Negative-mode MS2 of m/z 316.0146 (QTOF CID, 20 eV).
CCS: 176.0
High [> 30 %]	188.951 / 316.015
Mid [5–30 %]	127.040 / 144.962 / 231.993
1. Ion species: [M-H]-
2. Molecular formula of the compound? C13H13Cl2NO4
3. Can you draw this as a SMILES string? O=C(O)CC1CN(C(=O)c2cccc(Cl)c2Cl)CCO1
